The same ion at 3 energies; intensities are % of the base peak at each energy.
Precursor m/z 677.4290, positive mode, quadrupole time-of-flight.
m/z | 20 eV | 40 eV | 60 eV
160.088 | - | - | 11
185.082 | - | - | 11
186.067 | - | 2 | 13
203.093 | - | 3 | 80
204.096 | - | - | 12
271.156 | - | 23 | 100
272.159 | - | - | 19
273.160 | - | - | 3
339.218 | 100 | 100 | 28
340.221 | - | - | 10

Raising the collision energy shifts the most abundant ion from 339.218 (C20H27N4O+) to 271.156 (C15H19N4O+).
{"adduct": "[2M+H]+", "fragments": "339.218 C20H27N4O+; 271.156 C15H19N4O+; 203.093 C10H11N4O+; 186.067 C10H8N3O+; 185.082 C10H9N4+; 160.088 C9H10N3+", "formula": "C20H26N4O", "smiles": "Cc1cc(C(=O)N(C2CCCC2)C2CCCC2)ccc1-n1cncn1"}
